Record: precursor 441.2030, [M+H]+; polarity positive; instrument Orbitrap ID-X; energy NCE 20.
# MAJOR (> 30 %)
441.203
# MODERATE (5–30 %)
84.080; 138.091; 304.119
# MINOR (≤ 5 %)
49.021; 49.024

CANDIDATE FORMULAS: C25H24N6O2 (-0.8 ppm), C20H35F2O4PS (-1.0 ppm), C15H30F2N8OS2 (+1.2 ppm), C30H26F2O (+1.3 ppm), C21H35ClF2O3S (-1.4 ppm); 86 CHNOPSFCl formulas within 5 ppm
FORMULA: C25H24N6O2
FRAGMENTS: 304.119 C17H14N5O+; 138.091 C8H12NO+; 84.080 C5H10N+
DIAGNOSTIC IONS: 84.080 = tetrahydropyridinium (piperidine type)
CLASS: Benzene and substituted derivatives / Diphenylethers
SMILES: c12ncnc(N)c1c(-c1ccc(Oc3ccccc3)cc1)nn2C1CCCN(C(=O)C=C)C1
NAME: Ibrutinib
